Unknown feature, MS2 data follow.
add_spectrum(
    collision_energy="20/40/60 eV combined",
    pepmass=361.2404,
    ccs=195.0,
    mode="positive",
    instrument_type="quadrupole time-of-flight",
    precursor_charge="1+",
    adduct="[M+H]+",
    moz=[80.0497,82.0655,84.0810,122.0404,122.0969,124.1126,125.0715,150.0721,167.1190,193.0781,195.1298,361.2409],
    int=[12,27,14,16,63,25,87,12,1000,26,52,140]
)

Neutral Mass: 360.2325
Precursor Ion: C20H30FN4O+
Formula: C20H29FN4O
Smiles: O=C(NCC1CCN(C2CC2)C1)N1CCC(Nc2ccc(F)cc2)CC1
